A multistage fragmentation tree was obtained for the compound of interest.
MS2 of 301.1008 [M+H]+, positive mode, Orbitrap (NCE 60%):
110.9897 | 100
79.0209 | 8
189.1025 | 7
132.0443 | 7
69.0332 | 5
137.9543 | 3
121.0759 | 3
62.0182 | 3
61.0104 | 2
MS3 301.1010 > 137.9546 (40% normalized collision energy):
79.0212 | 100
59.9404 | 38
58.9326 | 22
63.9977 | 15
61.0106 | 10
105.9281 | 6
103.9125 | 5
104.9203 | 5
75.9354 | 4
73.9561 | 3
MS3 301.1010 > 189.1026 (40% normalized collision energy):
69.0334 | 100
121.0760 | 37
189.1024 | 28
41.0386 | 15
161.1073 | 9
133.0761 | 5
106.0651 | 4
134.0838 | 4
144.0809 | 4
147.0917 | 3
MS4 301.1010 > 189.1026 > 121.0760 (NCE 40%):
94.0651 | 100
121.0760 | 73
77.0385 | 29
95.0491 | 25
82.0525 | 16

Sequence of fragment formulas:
C16H17N2O2S+ -(C5H4OS)-> C11H13N2O+ -(C4H4O)-> C7H9N2+
Formula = C16H16N2O2S
Smiles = Cc1cc(NC(=O)c2ccsc2)ccc1N1CCCC1=O
